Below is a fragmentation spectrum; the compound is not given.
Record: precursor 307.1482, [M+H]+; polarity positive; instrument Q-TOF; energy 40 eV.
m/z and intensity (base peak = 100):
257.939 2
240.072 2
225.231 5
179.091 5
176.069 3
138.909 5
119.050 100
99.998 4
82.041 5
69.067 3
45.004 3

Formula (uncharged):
C16H22N2O2S
Structural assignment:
Cc1ccc(C(=O)N2CSCC2C(=O)NC(C)(C)C)cc1
